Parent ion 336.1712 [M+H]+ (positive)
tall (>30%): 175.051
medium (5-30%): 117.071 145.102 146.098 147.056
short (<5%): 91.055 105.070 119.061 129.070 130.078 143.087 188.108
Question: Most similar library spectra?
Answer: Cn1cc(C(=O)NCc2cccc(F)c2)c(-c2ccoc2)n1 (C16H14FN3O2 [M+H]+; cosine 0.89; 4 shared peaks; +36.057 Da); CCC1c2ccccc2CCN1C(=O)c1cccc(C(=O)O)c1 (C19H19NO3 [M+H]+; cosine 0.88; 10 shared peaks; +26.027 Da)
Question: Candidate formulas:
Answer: C14H26ClF4NO (+0.1 ppm), C20H21N3O2 (+1.6 ppm), C12H25F4N3OS (-4.5 ppm), C16H27ClFNO3 (-7.2 ppm); 36 CHNOPSFCl formulas within 10 ppm
Question: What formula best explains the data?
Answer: C20H21N3O2
Question: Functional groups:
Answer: amide; benzene ring; imidazole
Question: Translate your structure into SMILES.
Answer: CC1CN(C(=O)c2ccc3c(c2)[nH]c(=O)n3C)CCc2ccccc21
Question: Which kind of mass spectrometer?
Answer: Bruker timsTOF Pro 2
Question: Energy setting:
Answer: 40 eV
Question: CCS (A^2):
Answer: 181.9
